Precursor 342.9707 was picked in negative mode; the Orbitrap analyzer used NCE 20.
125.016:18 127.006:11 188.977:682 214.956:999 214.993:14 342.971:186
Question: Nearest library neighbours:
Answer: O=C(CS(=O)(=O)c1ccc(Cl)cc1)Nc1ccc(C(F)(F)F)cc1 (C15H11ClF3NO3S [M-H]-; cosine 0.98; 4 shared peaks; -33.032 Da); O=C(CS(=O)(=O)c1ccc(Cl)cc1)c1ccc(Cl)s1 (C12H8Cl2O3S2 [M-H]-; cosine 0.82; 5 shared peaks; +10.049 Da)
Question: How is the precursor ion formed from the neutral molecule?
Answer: [M-H]-
Question: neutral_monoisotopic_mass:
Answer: 343.9789
Question: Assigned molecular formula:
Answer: C13H10Cl2N2O3S
Question: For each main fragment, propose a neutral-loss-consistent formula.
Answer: 214.956 C8H4ClO3S-
Question: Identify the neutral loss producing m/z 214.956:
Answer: C5H5ClN2
Question: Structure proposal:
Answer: O=C(CS(=O)(=O)c1ccc(Cl)cc1)Nc1ccc(Cl)cn1
Question: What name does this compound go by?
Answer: 2-[(4-chlorophenyl)sulfonyl]-N-(5-chloro-2-pyridinyl)acetamide
